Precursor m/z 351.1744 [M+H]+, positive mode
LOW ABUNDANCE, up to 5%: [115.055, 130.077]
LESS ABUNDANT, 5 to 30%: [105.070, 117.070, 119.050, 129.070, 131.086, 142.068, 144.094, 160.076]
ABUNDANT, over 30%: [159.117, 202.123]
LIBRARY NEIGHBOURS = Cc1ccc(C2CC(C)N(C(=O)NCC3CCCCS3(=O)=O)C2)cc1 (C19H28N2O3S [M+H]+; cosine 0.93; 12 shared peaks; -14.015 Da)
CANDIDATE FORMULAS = C11H26N8OS2 (+0.1 ppm), C8H22ClF3N10 (+0.5 ppm), C18H26N2O3S (+2.0 ppm), C10H22N8O6 (+2.6 ppm), C13H24F2N6OS (-8.3 ppm); 53 CHNOPSFCl formulas within 10 ppm
FORMULA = C18H26N2O3S
FRAGMENTS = 202.123 C13H16NO+; 159.117 C12H15+; 105.070 C8H9+
SMILES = Cc1ccc(C2CC(C)N(C(=O)N(C)C3CCS(=O)(=O)C3)C2)cc1
NAME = N-(1,1-dioxo-1lambda6-thiolan-3-yl)-N,2-dimethyl-4-(4-methylphenyl)pyrrolidine-1-carboxamide
INSTRUMENT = Bruker timsTOF Pro 2
COLLISION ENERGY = 20/40/60 eV combined
CCS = 189.6
